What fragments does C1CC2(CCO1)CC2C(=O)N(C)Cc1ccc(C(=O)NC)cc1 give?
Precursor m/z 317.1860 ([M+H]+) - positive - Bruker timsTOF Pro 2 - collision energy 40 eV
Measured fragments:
77.039	6.2 C6H5+
91.055	10.6 C7H7+
93.070	7.9 C7H9+
107.050	2.7 C7H7O+
118.042	2.4 C8H6O+
120.082	100.0 C8H10N+
148.076	54.6 C9H10NO+
179.119	5.7 C10H15N2O+
CCS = 180.1
